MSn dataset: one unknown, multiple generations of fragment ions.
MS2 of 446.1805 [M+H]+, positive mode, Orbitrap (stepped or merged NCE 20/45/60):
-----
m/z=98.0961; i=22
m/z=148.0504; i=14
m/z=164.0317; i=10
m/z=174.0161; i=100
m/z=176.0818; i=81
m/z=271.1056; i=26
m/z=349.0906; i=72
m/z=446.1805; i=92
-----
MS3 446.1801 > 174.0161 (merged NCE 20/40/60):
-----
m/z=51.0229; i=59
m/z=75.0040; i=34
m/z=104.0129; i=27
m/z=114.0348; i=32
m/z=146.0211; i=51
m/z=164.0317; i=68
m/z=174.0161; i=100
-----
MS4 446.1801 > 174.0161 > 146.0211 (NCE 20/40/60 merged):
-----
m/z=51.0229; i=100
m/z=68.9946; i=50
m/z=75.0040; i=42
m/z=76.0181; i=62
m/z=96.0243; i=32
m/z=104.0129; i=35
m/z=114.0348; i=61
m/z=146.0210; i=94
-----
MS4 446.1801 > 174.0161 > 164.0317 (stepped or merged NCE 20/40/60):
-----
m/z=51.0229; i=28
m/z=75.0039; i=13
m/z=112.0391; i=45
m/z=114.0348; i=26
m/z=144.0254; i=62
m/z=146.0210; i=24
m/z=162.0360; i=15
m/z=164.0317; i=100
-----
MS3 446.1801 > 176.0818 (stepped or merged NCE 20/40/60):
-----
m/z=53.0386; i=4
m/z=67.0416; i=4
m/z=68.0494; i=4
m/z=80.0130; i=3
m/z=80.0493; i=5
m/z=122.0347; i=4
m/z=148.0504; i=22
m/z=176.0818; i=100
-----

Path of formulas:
C22H23F3N5O2+ -(C15H20N4O)-> C7H3F3NO+ -(CO)-> C6H3F3N+
C22H23F3N5O2+ -(C13H13F3N2O)-> C9H10N3O+
formula: C22H22F3N5O2
smiles: O=C(c1ccc(C(F)(F)F)nc1)N1CCC(COc2ccc3nc(C4CC4)cn3n2)CC1
